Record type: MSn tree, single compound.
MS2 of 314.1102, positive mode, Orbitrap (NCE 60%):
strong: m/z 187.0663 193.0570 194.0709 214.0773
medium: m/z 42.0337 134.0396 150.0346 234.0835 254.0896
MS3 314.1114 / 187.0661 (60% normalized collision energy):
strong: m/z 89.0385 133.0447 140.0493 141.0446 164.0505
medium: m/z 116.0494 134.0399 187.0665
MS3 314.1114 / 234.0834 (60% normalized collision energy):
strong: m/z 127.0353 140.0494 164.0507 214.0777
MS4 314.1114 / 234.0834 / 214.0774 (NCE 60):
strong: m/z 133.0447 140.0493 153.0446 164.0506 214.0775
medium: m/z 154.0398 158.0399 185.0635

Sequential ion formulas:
C14H15F3N3O2+, minus C2H5FO2 gives C12H10F2N3+, minus FH gives C12H9FN3+
adduct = [M+H]+
formula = C14H14F3N3O2
smiles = FC(F)(F)c1ccccc1C(OC)C(=O)Nc1cnn(C)c1
